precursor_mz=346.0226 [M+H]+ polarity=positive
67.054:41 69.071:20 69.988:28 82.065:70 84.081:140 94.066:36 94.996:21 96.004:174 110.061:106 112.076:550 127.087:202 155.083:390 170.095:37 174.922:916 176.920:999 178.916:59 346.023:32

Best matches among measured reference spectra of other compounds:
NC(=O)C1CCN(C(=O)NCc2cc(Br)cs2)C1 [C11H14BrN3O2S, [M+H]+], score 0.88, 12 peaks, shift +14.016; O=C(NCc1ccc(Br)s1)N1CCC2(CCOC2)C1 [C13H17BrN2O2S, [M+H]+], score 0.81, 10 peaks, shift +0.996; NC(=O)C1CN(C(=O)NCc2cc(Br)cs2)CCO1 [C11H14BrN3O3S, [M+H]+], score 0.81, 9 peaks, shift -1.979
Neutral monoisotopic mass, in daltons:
345.0147
Composition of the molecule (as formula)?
C12H16BrN3O2S
Give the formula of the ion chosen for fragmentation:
C12H17BrN3O2S+
Which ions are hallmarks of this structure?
84.081 = tetrahydropyridinium (piperidine type)
Connectivity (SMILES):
NC(=O)C1CCN(C(=O)NCc2cc(Br)cs2)CC1
Instrument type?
Bruker timsTOF Pro 2
Which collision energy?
20/40/60 eV combined
Collision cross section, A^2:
167.4
